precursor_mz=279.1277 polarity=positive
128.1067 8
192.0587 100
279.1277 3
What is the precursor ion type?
[M+H]+
Assigned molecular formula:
C13H18N4OS
Which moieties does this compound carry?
tertiary amine; morpholine; thiophene; pyrimidine
Write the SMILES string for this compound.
CC(CN1CCOCC1)Nc1ncnc2sccc12
Instrument:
Orbitrap ID-X
CE:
NCE 30%
